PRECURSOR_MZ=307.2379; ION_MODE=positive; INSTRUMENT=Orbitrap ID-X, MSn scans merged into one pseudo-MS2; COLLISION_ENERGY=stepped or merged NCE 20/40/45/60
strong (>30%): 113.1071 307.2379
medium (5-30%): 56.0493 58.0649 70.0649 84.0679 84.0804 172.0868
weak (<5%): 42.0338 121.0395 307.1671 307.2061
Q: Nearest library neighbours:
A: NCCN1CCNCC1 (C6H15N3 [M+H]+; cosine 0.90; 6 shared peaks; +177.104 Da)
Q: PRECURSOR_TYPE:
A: [M+H]+
Q: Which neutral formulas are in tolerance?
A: C18H30N2O2 (-0.3 ppm), C11H30N8S (-2.6 ppm), C15H31FN2O3 (-4.1 ppm), C11H27FN8O (+4.7 ppm); 5 CHNOPSFCl formulas within 5 ppm
Q: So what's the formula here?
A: C18H30N2O2
Q: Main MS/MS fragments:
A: 113.1071 C6H13N2+; 84.0804 C5H10N+; 70.0649 C4H8N+; 58.0649 C3H8N+; 56.0493 C3H6N+
Q: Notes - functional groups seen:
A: secondary amine; tertiary amine; benzene ring; piperazine
Q: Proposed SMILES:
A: Cc1ccc(C(C)C)c(OCCOCCN2CCNCC2)c1
